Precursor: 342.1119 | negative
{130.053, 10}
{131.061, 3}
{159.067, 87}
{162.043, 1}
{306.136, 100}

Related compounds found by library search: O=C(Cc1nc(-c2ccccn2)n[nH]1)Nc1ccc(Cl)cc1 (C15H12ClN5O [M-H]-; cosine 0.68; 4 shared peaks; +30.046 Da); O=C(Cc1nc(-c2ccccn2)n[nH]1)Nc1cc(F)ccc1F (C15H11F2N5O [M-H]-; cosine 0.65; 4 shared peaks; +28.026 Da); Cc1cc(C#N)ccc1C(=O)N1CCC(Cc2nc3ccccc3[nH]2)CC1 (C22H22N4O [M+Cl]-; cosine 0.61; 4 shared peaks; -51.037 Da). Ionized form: [M+Cl]-. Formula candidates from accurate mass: C16H21NO5 (+1.7 ppm), C13H22FNO6 (-2.0 ppm), C17H17N5O (-2.6 ppm); 12 CHNOPSFCl formulas within 5 ppm. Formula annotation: C17H17N5O. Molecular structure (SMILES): Cc1cc(C)cc(NC(=O)Cc2nc(-c3ccccn3)n[nH]2)c1. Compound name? N~1~-(3,5-DIMETHYLPHENYL)-2-[3-(2-PYRIDYL)-1H-1,2,4-TRIAZOL-5-YL]ACETAMIDE. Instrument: Orbitrap ID-X. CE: stepped or merged NCE 15/20/60.
